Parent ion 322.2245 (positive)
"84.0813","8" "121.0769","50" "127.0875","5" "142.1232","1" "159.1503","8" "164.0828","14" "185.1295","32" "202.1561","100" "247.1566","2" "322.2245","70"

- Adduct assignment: [M+H]+
- What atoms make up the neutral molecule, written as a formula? C16H27N5O2
- Assign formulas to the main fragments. 202.1561 C9H20N3O2+; 185.1295 C9H17N2O2+; 164.0828 C8H10N3O+; 159.1503 C8H19N2O+; 127.0875 C6H11N2O+; 121.0769 C7H9N2+; 84.0813 C5H10N+
- Proposed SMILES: CC1C(N(C)CCO)CCN1C(=O)NC1CCCn2nccc21
- Instrument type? Bruker timsTOF Pro 2
- CE: 20 eV
- Collision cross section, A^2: 179.2
